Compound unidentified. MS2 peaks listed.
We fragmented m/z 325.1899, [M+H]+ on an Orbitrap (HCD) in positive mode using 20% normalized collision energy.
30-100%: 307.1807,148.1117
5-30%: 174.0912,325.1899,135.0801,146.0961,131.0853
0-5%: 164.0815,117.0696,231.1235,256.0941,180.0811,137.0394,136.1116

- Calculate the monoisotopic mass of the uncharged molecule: 324.1838
- Looking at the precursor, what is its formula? C20H25N2O2+
- Assigned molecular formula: C20H24N2O2
- Assigned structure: CC(O)c1ccc(CNC(=O)N2CCC(c3ccccc3)C2)cc1
